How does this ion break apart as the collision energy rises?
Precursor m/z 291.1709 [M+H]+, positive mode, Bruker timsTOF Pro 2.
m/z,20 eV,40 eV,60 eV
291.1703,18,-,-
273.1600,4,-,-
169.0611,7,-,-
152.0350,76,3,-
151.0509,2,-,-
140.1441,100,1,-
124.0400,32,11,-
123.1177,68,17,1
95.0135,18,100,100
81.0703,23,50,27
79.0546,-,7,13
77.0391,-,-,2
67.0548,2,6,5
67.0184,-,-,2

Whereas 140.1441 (C9H18N+) is the most intense fragment under gentle conditions, 95.0135 (C5H3O2+) prevails under harsh ones.
1. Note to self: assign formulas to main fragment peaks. 152.0350 C7H6NO3+; 140.1441 C9H18N+; 124.0400 C6H6NO2+; 123.1177 C9H15+; 95.0135 C5H3O2+; 81.0703 C6H9+; 79.0546 C6H7+
2. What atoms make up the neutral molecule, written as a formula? C16H22N2O3
3. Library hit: N-(1-{bicyclo[2.2.1]heptan-2-yl}ethyl)-2-[(furan-3-yl)formamido]acetamide
4. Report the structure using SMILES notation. CC(NC(=O)CNC(=O)c1ccoc1)C1CC2CCC1C2
